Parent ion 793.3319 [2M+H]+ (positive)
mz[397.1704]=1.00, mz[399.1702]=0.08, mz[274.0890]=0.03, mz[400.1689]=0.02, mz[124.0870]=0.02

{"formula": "C21H24N4O2S", "smiles": "O=S(=O)(c1cccc2ccccc12)N1CCCCC1c1nnc2n1CCCC2", "instrument": "Bruker timsTOF Pro 2", "collision_energy": "40 eV", "ccs": "279.6"}
